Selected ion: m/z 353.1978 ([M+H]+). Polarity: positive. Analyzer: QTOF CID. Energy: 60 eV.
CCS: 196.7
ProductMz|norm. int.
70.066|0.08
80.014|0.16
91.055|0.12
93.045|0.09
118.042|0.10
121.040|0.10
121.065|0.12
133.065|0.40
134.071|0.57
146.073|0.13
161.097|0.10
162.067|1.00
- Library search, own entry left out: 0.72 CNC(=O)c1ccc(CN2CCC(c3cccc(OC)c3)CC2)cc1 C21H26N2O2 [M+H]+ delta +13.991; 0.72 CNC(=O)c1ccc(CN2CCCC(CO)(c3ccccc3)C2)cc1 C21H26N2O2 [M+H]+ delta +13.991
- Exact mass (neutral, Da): 352.1899
- Formulas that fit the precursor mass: C20H24N4O2 (+1.7 ppm), C16H29FO7 (+2.2 ppm), C13H29N4O5P (+8.4 ppm), C15H22F2N8 (-8.6 ppm); 42 CHNOPSFCl formulas within 10 ppm
- Write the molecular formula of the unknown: C20H24N4O2
- Key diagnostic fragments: 91.055 = benzyl/tropylium
- Structure, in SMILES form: COc1cccc(C2CCN(Cc3nc4ccc(OC)nc4[nH]3)CC2)c1
